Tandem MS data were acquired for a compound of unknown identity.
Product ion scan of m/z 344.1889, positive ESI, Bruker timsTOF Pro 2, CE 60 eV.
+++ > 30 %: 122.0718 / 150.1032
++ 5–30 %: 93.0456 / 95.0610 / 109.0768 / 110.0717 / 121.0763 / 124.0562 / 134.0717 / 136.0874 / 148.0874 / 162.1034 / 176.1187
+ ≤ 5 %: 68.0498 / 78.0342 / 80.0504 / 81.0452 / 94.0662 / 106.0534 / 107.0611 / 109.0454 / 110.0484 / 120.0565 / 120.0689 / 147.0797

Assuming [M+H]+, what neutral mass results? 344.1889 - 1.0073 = 343.1816 Da.
Taking C18H22FN5O from the 36 candidates at 10 ppm (+2.3 ppm error, RDBE 10).
Explaining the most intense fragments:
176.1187 C10H14N3+, loss of C8H9FN2O
148.0874 C8H10N3+, loss of C10H13FN2O
136.0874 C7H10N3+, loss of C11H13FN2O
134.0717 C7H8N3+, loss of C11H15FN2O
124.0562 C7H7FN+, loss of C11H16N4O
122.0718 C6H8N3+, loss of C12H15FN2O
110.0717 C5H8N3+, loss of C13H15FN2O
Q: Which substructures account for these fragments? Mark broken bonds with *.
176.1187 *CCCN(CC*)c1ccc(C)nn1
110.0717 *N(*)c1ccc(C)nn1
Verdict: N-(3-fluorophenyl)-2-[4-(6-methylpyridazin-3-yl)-1,4-diazepan-1-yl]acetamide, formula C18H22FN5O, SMILES Cc1ccc(N2CCCN(CC(=O)Nc3cccc(F)c3)CC2)nn1.
